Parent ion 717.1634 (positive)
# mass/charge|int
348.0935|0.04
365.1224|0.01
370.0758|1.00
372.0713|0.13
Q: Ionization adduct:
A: [2M+Na]+
Q: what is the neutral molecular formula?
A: C14H21NO5S2
Q: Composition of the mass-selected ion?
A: C28H42N2NaO10S4+
Q: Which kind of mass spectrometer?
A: Bruker timsTOF Pro 2
Q: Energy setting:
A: 20 eV
Q: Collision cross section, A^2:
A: 262.7
